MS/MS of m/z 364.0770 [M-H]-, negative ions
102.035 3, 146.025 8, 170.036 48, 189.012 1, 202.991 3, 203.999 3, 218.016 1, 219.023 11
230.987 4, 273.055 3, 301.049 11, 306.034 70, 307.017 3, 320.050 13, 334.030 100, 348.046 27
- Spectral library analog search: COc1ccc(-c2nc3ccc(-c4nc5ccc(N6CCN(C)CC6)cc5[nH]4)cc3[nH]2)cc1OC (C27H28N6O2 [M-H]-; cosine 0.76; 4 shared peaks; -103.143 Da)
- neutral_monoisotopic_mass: 365.0834
- Which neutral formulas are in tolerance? C13H21Cl2N5OS (-0.3 ppm), C14H10F3N7O2 (-1.5 ppm), C19H15N3O3S (+2.4 ppm), C11H11F4N7O3 (-4.6 ppm); 127 CHNOPSFCl formulas within 10 ppm
- What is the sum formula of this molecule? C19H15N3O3S
- Product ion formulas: 348.046 C18H10N3O3S-, 334.030 C17H8N3O3S-, 320.050 C17H10N3O2S-, 306.034 C16H8N3O2S-, 219.023 C10H7N2O2S-
- What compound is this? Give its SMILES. C(#N)c1ccc(C(=O)Nc2nc(-c3ccc(OC)c(OC)c3)cs2)cc1
- Instrument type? Bruker timsTOF Pro 2
- Which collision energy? 40 eV
- CCS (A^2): 194.0
